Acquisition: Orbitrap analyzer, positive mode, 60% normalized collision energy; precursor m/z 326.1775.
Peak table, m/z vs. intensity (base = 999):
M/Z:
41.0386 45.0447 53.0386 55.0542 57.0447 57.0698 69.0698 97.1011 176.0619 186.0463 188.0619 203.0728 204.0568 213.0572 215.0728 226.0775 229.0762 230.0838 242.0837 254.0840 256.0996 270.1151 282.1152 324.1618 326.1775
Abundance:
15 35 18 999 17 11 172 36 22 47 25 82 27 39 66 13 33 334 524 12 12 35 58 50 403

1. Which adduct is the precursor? [M+H]+
2. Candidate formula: C18H20FN5
3. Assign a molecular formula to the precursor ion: C18H21FN5+
4. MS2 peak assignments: 242.0837 C12H9FN5+; 230.0838 C11H9FN5+; 55.0542 C4H7+
5. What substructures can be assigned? benzene ring; piperidine; pyrazole; pyrimidine; aryl fluoride
6. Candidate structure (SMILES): CC1CC(C)CN(c2ncnc3c2cnn3-c2ccc(F)cc2)C1
